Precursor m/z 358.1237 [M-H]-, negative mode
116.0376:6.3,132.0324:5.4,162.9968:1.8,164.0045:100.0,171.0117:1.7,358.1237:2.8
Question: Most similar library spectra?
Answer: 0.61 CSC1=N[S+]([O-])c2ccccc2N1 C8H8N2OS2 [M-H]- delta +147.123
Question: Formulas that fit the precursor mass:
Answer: C18H21N3O3S (+1.7 ppm), C17H23ClFNO4 (+2.8 ppm), C11H15F6N7 (+4.6 ppm); 39 CHNOPSFCl formulas within 5 ppm
Question: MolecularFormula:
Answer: C18H21N3O3S
Question: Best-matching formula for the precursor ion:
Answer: C18H20N3O3S-
Question: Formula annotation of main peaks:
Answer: 164.0045 C7H4N2OS-, 116.0376 C7H4N2-
Question: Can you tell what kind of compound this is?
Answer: Organoheterocyclic compounds > Benzimidazoles > Sulfinylbenzimidazoles
Question: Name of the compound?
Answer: Rabeprazole
Question: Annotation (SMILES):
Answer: COCCCOc1ccnc(C[S+]([O-])c2nc3ccccc3[nH]2)c1C
Question: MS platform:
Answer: Orbitrap ID-X
Question: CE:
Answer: merged NCE 15/20/60
